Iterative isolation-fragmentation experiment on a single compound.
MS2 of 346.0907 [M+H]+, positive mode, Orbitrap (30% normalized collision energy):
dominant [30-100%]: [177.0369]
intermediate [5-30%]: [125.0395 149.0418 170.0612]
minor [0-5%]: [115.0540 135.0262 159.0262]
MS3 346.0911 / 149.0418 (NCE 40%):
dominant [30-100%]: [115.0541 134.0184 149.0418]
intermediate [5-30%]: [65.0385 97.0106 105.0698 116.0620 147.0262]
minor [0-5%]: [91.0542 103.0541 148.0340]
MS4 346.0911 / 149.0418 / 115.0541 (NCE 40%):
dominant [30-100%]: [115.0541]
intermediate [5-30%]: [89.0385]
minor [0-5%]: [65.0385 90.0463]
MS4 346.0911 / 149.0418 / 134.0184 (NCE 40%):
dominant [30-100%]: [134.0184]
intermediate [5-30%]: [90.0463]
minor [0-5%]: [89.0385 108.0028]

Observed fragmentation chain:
C18H17FNO3S+, minus C9H8FNO3 gives C9H9S+, minus H2S gives C9H7+
C18H17FNO3S+, minus C9H8FNO3 gives C9H9S+, minus CH3 gives C8H6S+
Provide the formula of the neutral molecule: C18H16FNO3S. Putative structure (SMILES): O=C(COc1ccccc1F)NCCc1ccc(-c2ccoc2)s1.
